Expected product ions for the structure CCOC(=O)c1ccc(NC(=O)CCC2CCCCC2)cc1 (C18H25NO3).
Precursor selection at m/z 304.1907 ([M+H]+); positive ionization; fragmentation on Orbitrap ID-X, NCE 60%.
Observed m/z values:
<pre>
#1 55.054 0.06 C4H7+
#2 67.054 0.09 C5H7+
#3 69.069 0.09 C5H9+
#4 70.065 0.02 C4H8N+
#5 79.054 0.20 C6H7+
#6 80.049 0.03 C5H6N+
#7 91.054 0.23 C7H7+
#8 93.057 0.11 C6H7N+
#9 93.069 0.23 C7H9+
#10 94.065 1.00 C6H8N+
#11 95.049 0.06 C6H7O+
#12 95.085 0.08 C7H11+
#13 114.091 0.06 C6H12NO+
#14 120.044 0.04 C7H6NO+
#15 121.101 0.10 C9H13+
#16 122.096 0.03 C8H12N+
#17 138.055 0.03 C7H8NO2+
#18 145.101 0.09
</pre>
